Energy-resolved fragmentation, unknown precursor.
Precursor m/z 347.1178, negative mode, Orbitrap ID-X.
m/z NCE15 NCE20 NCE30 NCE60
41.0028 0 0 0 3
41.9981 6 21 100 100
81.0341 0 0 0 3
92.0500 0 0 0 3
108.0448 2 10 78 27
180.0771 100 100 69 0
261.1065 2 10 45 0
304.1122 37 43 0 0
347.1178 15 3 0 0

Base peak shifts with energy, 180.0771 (C8H10N3O2-) first, then 41.9981 (CNO-) at the top of the ramp.
What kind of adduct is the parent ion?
[M-H]-
What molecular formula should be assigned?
C16H20N4O3S
Structure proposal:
CC(Cc1ccsc1)NC(=O)NCc1cn(C2CC2)c(=O)[nH]c1=O
